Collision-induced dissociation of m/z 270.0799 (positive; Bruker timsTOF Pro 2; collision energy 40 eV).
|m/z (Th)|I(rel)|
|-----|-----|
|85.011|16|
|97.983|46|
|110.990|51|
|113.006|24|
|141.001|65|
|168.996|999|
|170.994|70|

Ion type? [M+H]+. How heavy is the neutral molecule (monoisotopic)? 269.0722. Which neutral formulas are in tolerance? C12H15NO4S (+1.7 ppm), C13H11N5S (-3.3 ppm), C10H12FN5OS (-7.6 ppm); 23 CHNOPSFCl formulas within 10 ppm. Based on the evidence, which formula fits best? C12H15NO4S. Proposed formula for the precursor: C12H16NO4S+. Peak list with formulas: 168.996 C7H5O3S+; 141.001 C6H5O2S+; 110.990 C5H3OS+. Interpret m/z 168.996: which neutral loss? C5H11NO. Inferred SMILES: C1COC(C)C1NC(=O)c1ccc(C(=O)OC)s1.
